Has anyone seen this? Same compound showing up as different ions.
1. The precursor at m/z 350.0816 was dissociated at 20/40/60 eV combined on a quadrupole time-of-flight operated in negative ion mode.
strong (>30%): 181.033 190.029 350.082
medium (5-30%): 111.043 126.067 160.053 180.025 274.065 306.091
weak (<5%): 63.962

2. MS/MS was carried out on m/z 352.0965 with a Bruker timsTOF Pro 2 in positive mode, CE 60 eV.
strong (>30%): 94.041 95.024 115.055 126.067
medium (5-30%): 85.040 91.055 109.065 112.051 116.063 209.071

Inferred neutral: 351.0889 from 350.0816 as [M-H]-, 351.0892 from 352.0965 as [M+H]+
Candidate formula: C15H17N3O5S
Assigned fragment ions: from the [M-H]- precursor, 306.091 C14H16N3O3S-, 274.065 C13H12N3O2S-, 190.029 C5H8N3O3S-, 181.033 C9H9O2S-, 126.067 C5H8N3O-
Molecular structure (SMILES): COc1nn(C)cc1NS(=O)(=O)c1cc(C(=O)O)cc2c1CCC2
